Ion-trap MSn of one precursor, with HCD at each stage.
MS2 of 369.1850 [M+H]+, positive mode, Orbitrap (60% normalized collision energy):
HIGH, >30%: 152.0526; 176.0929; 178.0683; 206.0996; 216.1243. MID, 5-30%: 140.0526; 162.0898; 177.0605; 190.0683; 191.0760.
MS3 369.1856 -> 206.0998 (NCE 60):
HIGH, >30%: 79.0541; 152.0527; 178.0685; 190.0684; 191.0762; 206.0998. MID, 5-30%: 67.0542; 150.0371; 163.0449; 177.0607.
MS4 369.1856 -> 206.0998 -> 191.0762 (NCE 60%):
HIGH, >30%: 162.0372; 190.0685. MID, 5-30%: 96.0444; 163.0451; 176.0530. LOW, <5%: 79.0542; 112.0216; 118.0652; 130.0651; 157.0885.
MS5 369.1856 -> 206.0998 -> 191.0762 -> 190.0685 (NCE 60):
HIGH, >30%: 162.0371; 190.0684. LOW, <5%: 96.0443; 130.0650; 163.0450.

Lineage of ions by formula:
C19H25N6S+ -(C7H9N5)-> C12H16NS+ -(CH3)-> C11H13NS+ -(H)-> C11H12NS+
Question: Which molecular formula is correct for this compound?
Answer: C19H24N6S
Question: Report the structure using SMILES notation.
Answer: C(C)c1cc(N2CCCC(c3nc4c(s3)CCCC4)C2)n2ncnc2n1
